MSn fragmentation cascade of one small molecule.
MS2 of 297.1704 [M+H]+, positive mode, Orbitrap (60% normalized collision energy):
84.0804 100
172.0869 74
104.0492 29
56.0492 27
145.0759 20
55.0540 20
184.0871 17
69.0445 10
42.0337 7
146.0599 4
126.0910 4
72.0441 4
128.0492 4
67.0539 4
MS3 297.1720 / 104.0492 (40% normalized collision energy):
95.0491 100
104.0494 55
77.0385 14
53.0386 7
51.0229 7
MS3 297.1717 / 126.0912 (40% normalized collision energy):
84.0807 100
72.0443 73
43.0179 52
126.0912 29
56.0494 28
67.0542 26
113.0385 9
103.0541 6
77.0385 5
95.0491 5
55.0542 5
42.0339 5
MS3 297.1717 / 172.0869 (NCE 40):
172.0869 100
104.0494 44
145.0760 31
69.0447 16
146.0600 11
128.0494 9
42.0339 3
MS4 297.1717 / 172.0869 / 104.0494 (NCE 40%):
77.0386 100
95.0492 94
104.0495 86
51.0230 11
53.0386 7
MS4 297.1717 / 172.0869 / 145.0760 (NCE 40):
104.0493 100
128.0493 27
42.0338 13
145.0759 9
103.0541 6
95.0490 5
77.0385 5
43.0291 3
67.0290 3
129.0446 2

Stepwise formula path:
C17H21N4O+, minus C10H9N3 gives C7H12NO+
C17H21N4O+, minus C7H11NO gives C10H10N3+, minus CHN gives C9H9N2+
Question: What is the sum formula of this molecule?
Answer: C17H20N4O
Question: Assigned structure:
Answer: n1cnc(NC2CCN(C(C)=O)CC2)cc1-c1ccccc1
